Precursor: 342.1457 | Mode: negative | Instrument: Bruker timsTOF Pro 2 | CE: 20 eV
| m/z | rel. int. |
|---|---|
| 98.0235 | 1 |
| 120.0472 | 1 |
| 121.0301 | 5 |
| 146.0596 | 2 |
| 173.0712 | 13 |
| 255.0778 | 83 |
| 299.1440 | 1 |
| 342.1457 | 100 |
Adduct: [M-H]-
Formula: C18H21N3O4
Smiles: COCCN1CC(C(=O)NCc2coc(-c3ccccc3)n2)CC1=O
